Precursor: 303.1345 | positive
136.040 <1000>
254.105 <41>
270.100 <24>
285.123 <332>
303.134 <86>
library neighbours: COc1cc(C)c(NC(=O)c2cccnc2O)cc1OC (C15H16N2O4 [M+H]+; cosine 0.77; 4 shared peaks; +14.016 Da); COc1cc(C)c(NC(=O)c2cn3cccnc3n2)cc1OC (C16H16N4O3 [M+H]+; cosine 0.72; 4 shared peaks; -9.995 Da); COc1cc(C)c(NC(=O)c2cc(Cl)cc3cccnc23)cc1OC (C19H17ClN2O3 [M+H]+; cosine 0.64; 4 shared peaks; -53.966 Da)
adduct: [M+H]+
formula: C16H18N2O4
precursor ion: C16H19N2O4+
smiles: COc1cc(C)c(NC(=O)c2ccc(C)[nH]c2=O)cc1OC
instrument: Bruker timsTOF Pro 2
collision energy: 20 eV
ccs: 173.4
